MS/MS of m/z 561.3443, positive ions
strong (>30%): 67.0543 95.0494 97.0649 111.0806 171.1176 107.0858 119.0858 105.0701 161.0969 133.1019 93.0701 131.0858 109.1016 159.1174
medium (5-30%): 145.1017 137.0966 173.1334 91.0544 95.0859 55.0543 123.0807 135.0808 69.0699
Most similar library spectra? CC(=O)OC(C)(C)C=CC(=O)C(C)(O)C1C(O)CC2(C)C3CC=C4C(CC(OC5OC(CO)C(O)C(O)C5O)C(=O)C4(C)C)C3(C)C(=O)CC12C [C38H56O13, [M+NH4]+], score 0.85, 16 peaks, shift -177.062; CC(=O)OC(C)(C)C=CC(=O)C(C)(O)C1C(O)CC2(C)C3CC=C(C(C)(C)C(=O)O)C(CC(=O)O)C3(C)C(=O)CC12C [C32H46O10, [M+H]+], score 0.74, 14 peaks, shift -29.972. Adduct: [M+H]+. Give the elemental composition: C32H48O8. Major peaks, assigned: 171.1176 C13H15+, 119.0858 C9H11+, 111.0806 C7H11O+, 107.0858 C8H11+, 105.0701 C8H9+, 97.0649 C6H9O+, 95.0494 C6H7O+, 67.0543 C5H7+. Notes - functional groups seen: ester, ketone, alcohol, steroid-type tetracycle. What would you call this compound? CUCURBITACIN Q1. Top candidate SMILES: CC(=O)OC(C)(C)C=CC(=O)C(C)(O)C1C(O)CC2(C)C3CC=C4C(CC(O)C(O)C4(C)C)C3(C)C(=O)CC12C. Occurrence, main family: Elaeocarpaceae. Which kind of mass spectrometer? Orbitrap ID-X. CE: 60% (normalized).
